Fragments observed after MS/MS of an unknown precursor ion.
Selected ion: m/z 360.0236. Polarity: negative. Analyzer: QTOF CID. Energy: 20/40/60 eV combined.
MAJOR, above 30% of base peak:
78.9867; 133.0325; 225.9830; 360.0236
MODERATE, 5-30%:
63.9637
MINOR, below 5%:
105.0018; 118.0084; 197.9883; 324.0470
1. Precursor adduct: [M-H]-
2. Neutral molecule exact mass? 361.0306
3. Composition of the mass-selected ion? C15H16Cl2NO3S-
4. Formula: C15H17Cl2NO3S
5. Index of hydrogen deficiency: 7
6. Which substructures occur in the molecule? amide, sulfone, benzene ring, aryl chloride
7. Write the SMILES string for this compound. CS(=O)(=O)C1(C(=O)NC2CC2c2ccc(Cl)cc2Cl)CCC1
